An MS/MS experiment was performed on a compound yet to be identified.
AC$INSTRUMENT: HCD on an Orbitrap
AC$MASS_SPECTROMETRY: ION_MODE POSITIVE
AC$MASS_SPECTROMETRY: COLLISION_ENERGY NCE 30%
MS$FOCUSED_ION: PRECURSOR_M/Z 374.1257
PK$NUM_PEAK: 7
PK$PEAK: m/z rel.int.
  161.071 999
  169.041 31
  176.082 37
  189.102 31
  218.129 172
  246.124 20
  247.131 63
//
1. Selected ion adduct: [M+H]+
2. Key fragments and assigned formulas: 218.129 C12H16N3O+; 176.082 C9H10N3O+; 169.041 C9H10ClO+; 161.071 C9H9N2O+
3. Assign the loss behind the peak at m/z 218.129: C7H5ClO2
4. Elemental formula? C19H20ClN3O3
5. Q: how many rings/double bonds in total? 11
6. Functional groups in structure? amide; benzene ring; furan; pyrazole; aryl chloride
7. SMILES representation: Cn1nc(CNC(=O)C(C)(C)Oc2ccc(Cl)cc2)cc1-c1ccco1
